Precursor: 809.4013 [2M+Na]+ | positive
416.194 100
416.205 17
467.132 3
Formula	C23H27N3O3
Instrument	Bruker timsTOF Pro 2
Collision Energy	40 eV
Ccs	284.9
